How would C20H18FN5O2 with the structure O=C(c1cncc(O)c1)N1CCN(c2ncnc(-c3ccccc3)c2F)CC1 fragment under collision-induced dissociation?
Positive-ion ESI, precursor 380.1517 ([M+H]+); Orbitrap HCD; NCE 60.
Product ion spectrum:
94.028:52[C5H4NO+] 112.039:38 122.023:100[C6H4NO2+] 147.055:3[C8H7N2O+] 189.082:3 191.082:36[C10H11N2O2+] 216.094:10[C12H11FN3+] 259.136:15[C14H16FN4+]
